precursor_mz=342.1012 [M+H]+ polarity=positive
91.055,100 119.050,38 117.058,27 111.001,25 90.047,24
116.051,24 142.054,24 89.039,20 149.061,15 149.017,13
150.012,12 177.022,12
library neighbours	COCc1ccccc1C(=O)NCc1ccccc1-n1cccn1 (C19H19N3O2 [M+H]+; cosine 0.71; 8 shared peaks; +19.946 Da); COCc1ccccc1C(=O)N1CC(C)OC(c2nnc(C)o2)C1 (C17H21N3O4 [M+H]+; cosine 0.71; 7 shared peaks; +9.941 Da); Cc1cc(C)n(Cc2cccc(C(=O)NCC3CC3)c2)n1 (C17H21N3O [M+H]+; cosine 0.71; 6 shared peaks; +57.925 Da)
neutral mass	341.0931
candidate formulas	C8H16F5N5O2S (-1.7 ppm), C18H16ClN3O2 (+2.4 ppm), C14H14F3N5S (+5.0 ppm); 79 CHNOPSFCl formulas within 10 ppm
formula	C18H16ClN3O2
diagnostic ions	91.055 = benzyl/tropylium
smiles	COCc1ccccc1C(=O)Nc1ccn(-c2ccccc2Cl)n1
instrument	Bruker timsTOF Pro 2
collision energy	60 eV
ccs	178.6
